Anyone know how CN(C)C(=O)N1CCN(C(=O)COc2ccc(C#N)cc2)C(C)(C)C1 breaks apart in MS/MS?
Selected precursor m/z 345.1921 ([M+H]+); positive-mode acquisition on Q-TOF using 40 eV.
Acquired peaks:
mass	72.045	85.053	98.097	123.092	124.076	132.045	137.108	153.103
int	1.00	0.32	0.17	0.23	0.15	0.22	0.38	0.15
ion	C3H6NO+	-	C6H12N+	C7H11N2+	C7H10NO+	C8H6NO+	C8H13N2+	C8H13N2O+
